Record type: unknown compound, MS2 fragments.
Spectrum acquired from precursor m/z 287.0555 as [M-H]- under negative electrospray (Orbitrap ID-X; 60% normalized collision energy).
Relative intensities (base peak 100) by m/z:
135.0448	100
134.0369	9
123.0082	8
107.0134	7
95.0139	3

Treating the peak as [M-H]- leaves a neutral of 287.0555 + 1.0073 = 288.0628 Da.
How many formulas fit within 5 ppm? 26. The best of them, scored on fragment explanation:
C10H13ClN4O4 +0.8 ppm, 100%
C13H14F2O3S -1.4 ppm, 100%
C9H13N4O5P +1.5 ppm, 100%
C15H12O6 -2.1 ppm, 100%
C8H9FN6O5 +3.2 ppm, 100%
Parsimony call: C15H12O6 (-2.1 ppm, RDBE 10) beats C10H13ClN4O4, which covers the fragments equally but needs more heteroatom kinds.
Going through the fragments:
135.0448 C8H7O2-, loss of C7H4O4
134.0369 C8H6O2-, loss of C7H5O4
123.0082 C6H3O3-, loss of C9H8O3
107.0134 C6H3O2-, loss of C9H8O4
Substructure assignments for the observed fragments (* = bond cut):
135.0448 *C=Cc1ccc(O)c(O)c1
134.0369 *C=Cc1ccc(O)c(O)c1
123.0082 *c1ccc(O)c(O)c1O
107.0134 *c1ccc(O)c(O)c1
Assign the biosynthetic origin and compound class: Shikimates and Phenylpropanoids > Flavonoids > Chalcones
Structure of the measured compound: Okanin, C15H12O6, O=C(C=Cc1ccc(O)c(O)c1)c1ccc(O)c(O)c1O.
